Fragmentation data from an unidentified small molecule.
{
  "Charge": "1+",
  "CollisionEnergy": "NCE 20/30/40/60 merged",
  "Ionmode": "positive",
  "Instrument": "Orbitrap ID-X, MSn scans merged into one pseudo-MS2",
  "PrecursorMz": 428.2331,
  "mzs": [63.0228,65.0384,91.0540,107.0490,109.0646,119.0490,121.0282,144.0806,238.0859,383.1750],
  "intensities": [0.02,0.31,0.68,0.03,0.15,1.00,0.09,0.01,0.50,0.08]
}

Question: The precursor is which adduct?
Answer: [M+H]+
Question: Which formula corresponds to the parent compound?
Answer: C27H29N3O2
Question: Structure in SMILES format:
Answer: Cc1ccccc1C(=O)Nc1ccc(C(=O)N2CCCC(N(C)C)c3ccccc32)cc1
Question: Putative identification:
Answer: Mozavaptan
